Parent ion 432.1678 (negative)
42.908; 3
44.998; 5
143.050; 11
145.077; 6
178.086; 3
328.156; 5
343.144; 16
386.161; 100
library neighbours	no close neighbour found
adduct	[M+HCOO]-
candidate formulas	C22H21N5O2 (+0.2 ppm), C15H31Cl2N3O4 (+1.1 ppm), C17H24F3N5S (-2.2 ppm), C13H27ClFN5O5 (+2.9 ppm); 41 CHNOPSFCl formulas within 5 ppm
formula	C22H21N5O2
smiles	Cc1ccc(-n2nnnc2CNC(=O)COc2ccc3ccccc3c2)cc1C
instrument	Orbitrap ID-X
collision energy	NCE 15%
